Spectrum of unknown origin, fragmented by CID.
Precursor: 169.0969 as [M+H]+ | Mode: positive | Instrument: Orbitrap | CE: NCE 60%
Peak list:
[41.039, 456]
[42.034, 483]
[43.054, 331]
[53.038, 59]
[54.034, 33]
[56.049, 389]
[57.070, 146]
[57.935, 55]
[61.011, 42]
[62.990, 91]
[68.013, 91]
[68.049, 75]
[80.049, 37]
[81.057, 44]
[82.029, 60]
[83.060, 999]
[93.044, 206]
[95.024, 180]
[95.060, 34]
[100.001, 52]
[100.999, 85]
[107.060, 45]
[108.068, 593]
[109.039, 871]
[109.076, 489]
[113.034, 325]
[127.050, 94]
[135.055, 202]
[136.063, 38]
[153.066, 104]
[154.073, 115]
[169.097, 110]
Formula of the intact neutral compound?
C8H12N2O2
Annotation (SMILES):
Cc1[nH]nc(C(C)C)c1C(=O)O
